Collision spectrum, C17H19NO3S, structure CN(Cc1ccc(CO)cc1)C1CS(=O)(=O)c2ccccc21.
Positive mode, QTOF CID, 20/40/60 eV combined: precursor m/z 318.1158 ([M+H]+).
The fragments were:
- big peaks [>30%]: 77.039 [C6H5+] 91.054 [C7H7+] 93.070 [C7H9+] 121.065 [C8H9O+]
- mid-size peaks [5-30%]: 133.089 [C9H11N+] 318.116 [C17H20NO3S+]
- small peaks [<5%]: 79.055 [C6H7+] 103.055 [C8H7+] 300.106 [C17H18NO2S+]
CCS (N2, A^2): 173.1
